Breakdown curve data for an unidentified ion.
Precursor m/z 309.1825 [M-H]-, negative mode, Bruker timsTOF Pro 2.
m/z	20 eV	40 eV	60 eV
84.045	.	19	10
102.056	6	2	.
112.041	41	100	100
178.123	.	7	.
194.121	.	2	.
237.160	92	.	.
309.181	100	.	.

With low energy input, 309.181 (C16H25N2O4-) is the prominent product ion; with high energy input, 112.041 (C5H6NO2-) is.
Annotate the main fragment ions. 237.160 C13H21N2O2-; 112.041 C5H6NO2-; 84.045 C4H6NO-. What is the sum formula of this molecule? C16H26N2O4. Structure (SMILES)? CC1CCC(N2CC(C(=O)N(C)CCC(=O)O)CC2=O)CC1.
